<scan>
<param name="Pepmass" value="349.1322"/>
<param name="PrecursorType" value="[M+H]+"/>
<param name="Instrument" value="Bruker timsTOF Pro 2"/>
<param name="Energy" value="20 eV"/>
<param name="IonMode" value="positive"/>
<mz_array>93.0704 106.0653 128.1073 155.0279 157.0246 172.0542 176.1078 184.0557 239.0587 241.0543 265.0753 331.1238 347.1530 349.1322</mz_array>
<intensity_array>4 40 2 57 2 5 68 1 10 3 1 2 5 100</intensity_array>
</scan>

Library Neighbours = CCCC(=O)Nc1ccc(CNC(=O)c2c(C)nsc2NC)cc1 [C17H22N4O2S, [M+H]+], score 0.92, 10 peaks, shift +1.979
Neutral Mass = 348.1241
Formula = C18H21ClN2O3
Fragments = 239.0587 C11H12ClN2O2+; 176.1078 C11H14NO+; 106.0653 C7H8N+; 93.0704 C7H9+
Smiles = C12CCC(CC(O)C1)N2C(=O)C1CCN(c2cccc(Cl)c2)C1=O
